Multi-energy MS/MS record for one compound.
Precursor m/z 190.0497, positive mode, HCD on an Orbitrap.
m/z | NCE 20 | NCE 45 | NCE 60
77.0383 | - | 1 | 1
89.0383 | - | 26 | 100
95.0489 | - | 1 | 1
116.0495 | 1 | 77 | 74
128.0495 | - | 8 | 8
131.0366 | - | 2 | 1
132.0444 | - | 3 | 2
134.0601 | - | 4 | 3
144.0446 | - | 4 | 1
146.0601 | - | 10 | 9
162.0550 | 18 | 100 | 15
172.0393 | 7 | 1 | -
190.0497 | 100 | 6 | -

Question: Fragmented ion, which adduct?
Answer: [M+H]+
Question: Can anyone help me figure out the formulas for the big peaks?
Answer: 162.0550 C9H8NO2+; 116.0495 C8H6N+
Question: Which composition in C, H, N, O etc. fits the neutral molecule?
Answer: C10H7NO3
Question: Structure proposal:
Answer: O=C(O)c1ncc2ccccc2c1O
